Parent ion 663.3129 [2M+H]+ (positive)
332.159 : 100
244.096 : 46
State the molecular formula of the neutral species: C17H21N3O4. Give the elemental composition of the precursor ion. C34H43N6O8+. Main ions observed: 332.159 C17H22N3O4+. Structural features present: methoxy; benzene ring; morpholine; pyrimidine. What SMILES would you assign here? COCc1nc(O)cc(N2CCOC(c3cccc(OC)c3)C2)n1. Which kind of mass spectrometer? Bruker timsTOF Pro 2. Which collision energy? 60 eV. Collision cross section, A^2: 274.6.
